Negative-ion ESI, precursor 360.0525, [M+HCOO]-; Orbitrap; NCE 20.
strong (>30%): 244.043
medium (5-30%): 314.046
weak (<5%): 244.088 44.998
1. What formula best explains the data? C14H12F3NO2S
2. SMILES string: c1ccccc1C(O)(CNC(=O)c1ccsc1)C(F)(F)F
